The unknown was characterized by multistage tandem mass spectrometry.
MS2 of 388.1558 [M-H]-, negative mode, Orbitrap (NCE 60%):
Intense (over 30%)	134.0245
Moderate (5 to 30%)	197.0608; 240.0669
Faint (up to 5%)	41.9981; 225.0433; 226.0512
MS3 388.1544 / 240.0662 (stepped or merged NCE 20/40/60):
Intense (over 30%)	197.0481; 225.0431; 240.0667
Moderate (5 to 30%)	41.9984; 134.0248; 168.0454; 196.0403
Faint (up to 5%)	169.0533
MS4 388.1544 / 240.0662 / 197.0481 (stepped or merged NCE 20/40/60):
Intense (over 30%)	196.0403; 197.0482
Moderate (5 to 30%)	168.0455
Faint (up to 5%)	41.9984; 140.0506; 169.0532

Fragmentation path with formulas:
C24H22NO4-, minus C10H12O gives C14H10NO3-, minus C2H3O gives C12H7NO2-
FORMULA	C24H23NO4
SMILES	CCC(Oc1cccc(NC(=O)c2cccc(OC)c2)c1)C(=O)c1ccccc1
